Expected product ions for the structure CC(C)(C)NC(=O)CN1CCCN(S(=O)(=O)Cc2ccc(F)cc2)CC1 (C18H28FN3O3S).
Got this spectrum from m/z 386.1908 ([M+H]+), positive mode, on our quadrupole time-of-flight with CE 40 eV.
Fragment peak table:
short, <5%: 83.030	113.108 [C6H13N2+]	152.088	156.114 [C7H14N3O+]	164.087	266.167
medium, 5-30%: 111.093 [C6H11N2+]	221.146
tall, >30%: 109.046 [C7H6F+]
